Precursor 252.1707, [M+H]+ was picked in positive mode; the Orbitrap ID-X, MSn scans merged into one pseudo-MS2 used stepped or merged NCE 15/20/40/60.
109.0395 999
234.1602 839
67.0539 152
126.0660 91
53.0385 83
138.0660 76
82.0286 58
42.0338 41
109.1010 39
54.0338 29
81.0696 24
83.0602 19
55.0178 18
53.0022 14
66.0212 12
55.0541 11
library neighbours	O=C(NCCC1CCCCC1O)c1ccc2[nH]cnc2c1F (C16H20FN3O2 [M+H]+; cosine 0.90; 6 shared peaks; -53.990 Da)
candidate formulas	C13H21N3O2 (+0.2 ppm), C8H22ClN7 (+3.6 ppm), C10H22FN3O3 (-4.4 ppm)
formula	C13H21N3O2
fragments	234.1602 C13H20N3O+; 138.0660 C6H8N3O+; 126.0660 C5H8N3O+; 109.0395 C5H5N2O+; 82.0286 C4H4NO+; 67.0539 C5H7+; 53.0385 C4H5+; 42.0338 C2H4N+
smiles	Cn1cc(C(=O)NCC2(O)CCCCCC2)cn1
